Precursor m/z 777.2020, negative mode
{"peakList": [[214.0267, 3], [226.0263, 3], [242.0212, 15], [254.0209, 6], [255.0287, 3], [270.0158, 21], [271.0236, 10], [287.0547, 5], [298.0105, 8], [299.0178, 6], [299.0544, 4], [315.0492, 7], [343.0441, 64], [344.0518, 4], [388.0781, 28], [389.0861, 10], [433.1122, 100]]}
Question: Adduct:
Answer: [M+Cl]-
Question: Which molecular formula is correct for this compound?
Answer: C33H42O19
Question: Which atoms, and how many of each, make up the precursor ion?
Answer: C33H42ClO19-
Question: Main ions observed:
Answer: 242.0212 C13H6O5-, 214.0267 C12H6O4-
Question: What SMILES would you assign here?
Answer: CC1OC(OCC2OC(Oc3c(-c4ccc(OCCO)c(OCCO)c4)oc4cc(OCCO)cc(O)c4c3=O)C(O)C(O)C2O)C(O)C(O)C1O
Question: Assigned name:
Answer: Troxerutin
Question: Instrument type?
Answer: Orbitrap ID-X, MSn scans merged into one pseudo-MS2
Question: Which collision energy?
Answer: NCE 20/30/40/60 merged
